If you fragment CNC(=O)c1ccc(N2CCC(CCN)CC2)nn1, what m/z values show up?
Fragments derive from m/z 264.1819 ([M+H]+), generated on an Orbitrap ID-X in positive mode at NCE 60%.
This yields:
42.0340: 19 "C2H4N+"
44.0496: 31 "C2H6N+"
55.0544: 100 "C4H7+"
56.0496: 70 "C3H6N+"
58.0289: 32 "C2H4NO+"
67.0544: 58 "C5H7+"
70.0653: 36 "C4H8N+"
80.0497: 24 "C5H6N+"
82.0653: 72 "C5H8N+"
94.0290: 86
95.0607: 21
96.0447: 20
110.0968: 34 "C7H12N+"
112.1125: 55 "C7H14N+"
123.0557: 26
165.0780: 21 "C7H9N4O+"
